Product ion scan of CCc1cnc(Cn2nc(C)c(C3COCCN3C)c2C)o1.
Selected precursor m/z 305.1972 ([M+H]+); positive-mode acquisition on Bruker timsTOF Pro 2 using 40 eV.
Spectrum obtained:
MAJOR: 110.061
MODERATE: 82.067,109.077,123.093,139.087,164.119
MINOR: 80.051,151.087,196.145,232.145
